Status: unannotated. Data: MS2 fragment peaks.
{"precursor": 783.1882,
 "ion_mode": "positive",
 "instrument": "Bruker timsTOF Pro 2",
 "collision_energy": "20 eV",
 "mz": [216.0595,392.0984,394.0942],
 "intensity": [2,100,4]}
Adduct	[2M+H]+
Formula	C19H16ClF2N3O2
Smiles	N#Cc1ccc(F)c(CNC(=O)N2CCOC(c3ccc(F)c(Cl)c3)C2)c1
Name	2-(3-chloro-4-fluorophenyl)-N-[(5-cyano-2-fluorophenyl)methyl]morpholine-4-carboxamide
